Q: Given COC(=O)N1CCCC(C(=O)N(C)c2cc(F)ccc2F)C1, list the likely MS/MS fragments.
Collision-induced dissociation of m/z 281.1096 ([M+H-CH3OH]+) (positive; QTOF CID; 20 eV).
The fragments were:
Major (30-100%): m/z 94.066 / 170.042 [C8H6F2NO+] / 253.115 [C13H15F2N2O+] / 281.110 [C14H15F2N2O2+]
Moderate (5-30%): m/z 110.061 / 138.056 [C7H8NO2+] / 199.069 / 238.105 [C13H14F2NO+]
Ion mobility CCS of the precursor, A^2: 155.3
